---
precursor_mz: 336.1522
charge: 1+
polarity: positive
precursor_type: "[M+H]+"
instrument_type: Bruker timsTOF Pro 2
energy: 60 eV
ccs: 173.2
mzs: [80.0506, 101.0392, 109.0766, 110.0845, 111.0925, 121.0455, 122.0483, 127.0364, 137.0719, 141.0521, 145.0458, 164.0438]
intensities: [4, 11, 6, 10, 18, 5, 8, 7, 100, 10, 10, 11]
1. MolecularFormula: C17H19F2N3O2
2. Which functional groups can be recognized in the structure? amide, alcohol, benzene ring, pyrrolidine, pyrazole, aryl fluoride
3. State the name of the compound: 5-(3,4-difluorophenyl)-1-(1,3,5-trimethyl-1H-pyrazole-4-carbonyl)pyrrolidin-3-ol
4. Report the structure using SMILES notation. C1(O)CC(c2ccc(F)c(F)c2)N(C(=O)c2c(C)nn(C)c2C)C1
